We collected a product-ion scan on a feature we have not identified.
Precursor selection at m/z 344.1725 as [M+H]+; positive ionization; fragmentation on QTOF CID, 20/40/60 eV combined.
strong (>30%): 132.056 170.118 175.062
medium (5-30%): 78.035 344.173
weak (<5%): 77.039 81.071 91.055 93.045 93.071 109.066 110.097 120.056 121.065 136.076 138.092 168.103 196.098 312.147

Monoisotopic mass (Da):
343.1644
Parent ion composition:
C17H22N5O3+
The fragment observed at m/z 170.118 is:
C9H16NO2+
Elemental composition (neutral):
C17H21N5O3
Which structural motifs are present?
ester; methoxy; urea; pyridine; piperidine
Write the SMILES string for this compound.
COC(=O)C1CC12CCN(C(=O)NCc1nnc3ccccn13)CC2
